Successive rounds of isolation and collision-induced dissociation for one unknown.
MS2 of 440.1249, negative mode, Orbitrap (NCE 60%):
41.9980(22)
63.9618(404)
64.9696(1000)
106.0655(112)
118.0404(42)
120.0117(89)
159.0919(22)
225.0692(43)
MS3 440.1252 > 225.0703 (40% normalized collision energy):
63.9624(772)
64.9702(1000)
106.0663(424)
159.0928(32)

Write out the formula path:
C20H21F3N3O3S- -(C10H8F3NO)-> C10H13N2O2S-
Adduct: [M-H]-
Formula: C20H22F3N3O3S
Smiles: O=C(NCCS(=O)(=O)N1CCN(c2ccccc2)CC1)c1ccccc1C(F)(F)F
